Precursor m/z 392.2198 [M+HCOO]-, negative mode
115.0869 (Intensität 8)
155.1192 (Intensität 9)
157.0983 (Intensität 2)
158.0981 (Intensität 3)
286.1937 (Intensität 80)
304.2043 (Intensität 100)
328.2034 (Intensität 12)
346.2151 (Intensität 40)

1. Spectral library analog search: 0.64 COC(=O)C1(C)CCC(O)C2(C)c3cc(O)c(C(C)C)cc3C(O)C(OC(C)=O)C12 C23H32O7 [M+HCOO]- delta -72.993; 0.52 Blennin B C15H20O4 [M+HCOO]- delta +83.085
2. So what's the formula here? C19H29N3O3
3. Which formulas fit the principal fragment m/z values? 346.2151 C19H28N3O3-; 328.2034 C19H26N3O2-; 304.2043 C17H26N3O2-; 286.1937 C17H24N3O-; 155.1192 C8H15N2O-
4. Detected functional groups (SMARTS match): amide, alcohol, tertiary amine, benzene ring, pyrrolidine
5. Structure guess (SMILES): CC(=O)NC(C(=O)NCC1CC(O)CN1Cc1ccccc1)C(C)C
6. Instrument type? Bruker timsTOF Pro 2
7. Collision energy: 40 eV
8. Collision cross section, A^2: 193.1
